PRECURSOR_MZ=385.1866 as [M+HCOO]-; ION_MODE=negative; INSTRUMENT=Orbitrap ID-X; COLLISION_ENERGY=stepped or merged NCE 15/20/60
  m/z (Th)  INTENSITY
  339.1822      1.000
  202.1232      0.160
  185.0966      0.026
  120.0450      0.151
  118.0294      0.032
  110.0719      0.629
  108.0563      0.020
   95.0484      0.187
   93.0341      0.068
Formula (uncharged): C19H24N4O2
Proposed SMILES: C1C(NC(=O)Nc2cc(C)nn2C)c2ccccc2OC12CCCC2
